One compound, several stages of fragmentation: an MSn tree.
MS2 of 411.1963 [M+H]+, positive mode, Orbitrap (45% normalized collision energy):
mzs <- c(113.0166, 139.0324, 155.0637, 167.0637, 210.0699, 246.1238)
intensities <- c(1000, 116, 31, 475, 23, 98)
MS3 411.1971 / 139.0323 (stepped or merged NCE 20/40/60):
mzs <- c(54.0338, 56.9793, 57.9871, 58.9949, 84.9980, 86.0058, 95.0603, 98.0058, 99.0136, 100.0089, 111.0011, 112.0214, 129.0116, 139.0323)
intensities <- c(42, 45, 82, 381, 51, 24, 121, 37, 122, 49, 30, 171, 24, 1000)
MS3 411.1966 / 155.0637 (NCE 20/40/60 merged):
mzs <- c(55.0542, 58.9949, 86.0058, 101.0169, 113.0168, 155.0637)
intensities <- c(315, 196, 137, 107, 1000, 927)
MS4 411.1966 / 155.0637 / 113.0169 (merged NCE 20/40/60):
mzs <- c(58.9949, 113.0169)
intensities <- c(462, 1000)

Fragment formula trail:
C21H27N6OS+, minus C15H20N4O gives C6H7N2S+
C21H27N6OS+, minus C14H16N4O gives C7H11N2S+, minus C3H6 gives C4H5N2S+
Molecular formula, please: C21H26N6OS. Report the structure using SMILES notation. Cc1nc(C(=O)NC2CCN(c3nccs3)CC2)nn1-c1ccccc1C(C)C.
